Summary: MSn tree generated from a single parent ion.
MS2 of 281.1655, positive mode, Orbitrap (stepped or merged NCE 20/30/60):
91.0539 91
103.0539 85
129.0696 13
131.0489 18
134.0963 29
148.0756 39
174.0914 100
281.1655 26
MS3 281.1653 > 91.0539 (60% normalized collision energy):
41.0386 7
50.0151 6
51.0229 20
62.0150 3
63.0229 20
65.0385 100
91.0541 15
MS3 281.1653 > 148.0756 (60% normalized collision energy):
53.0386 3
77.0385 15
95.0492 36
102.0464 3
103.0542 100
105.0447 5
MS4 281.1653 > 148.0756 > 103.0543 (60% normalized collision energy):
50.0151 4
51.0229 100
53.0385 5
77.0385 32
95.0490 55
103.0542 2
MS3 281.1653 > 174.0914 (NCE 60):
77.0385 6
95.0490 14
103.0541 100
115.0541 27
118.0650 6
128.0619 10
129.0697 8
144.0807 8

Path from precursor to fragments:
C18H21N2O+ -(C11H14N2O)-> C7H7+
C18H21N2O+ -(C9H11N)-> C9H10NO+ -(CH3NO)-> C8H7+
C18H21N2O+ -(C7H9N)-> C11H12NO+
Q: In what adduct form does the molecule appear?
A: [M+H]+
Q: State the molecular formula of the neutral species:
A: C18H20N2O
Q: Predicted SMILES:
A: NCCN(Cc1ccccc1)C(=O)C1Cc2ccccc21
